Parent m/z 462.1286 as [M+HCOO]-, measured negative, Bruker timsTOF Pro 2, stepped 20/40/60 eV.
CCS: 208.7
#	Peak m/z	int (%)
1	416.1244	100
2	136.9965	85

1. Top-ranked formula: C21H18F3N3O3
2. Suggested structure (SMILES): COc1ccccc1C1(CNC(=O)c2cccc(-c3noc(C(F)(F)F)n3)c2)CC1
